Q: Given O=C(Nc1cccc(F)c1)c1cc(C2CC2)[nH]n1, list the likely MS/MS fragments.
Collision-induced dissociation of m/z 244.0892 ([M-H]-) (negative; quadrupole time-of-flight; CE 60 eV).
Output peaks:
Dominant (30-100%): 65.0155	90.0346	90.0376	110.0421
Intermediate (5-30%): 107.0590	107.0623	134.0401
CCS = 157.5
